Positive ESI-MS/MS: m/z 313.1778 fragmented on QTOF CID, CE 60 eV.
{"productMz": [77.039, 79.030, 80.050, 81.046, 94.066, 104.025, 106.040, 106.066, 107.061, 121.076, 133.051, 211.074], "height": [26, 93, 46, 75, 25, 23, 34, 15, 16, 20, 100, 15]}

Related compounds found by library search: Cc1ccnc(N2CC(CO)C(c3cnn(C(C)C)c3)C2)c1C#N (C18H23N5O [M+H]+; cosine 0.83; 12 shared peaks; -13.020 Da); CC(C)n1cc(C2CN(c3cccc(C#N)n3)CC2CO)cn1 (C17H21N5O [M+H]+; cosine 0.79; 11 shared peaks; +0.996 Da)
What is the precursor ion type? [M+H]+
Deduce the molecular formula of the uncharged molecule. C16H20N6O
The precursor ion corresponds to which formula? C16H21N6O+
Structure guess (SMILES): c1cnc(C#N)c(N2CC(CO)C(c3cnn(C(C)C)c3)C2)n1
So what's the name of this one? 3-[(3S,4R)-3-(hydroxymethyl)-4-[1-(propan-2-yl)-1H-pyrazol-4-yl]pyrrolidin-1-yl]pyrazine-2-carbonitrile
